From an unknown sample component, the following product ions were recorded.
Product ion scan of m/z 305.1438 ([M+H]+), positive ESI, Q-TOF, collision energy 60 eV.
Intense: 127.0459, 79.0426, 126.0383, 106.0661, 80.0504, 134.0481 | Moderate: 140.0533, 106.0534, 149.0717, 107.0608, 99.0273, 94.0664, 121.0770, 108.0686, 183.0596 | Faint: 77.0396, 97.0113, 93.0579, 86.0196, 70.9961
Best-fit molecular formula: C15H20N4OS. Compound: 3-[2-(2,4-dimethyl-1,3-thiazol-5-yl)ethyl]-1-[1-(pyridin-4-yl)ethyl]urea. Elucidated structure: Cc1nc(C)c(CCNC(=O)NC(C)c2ccncc2)s1.
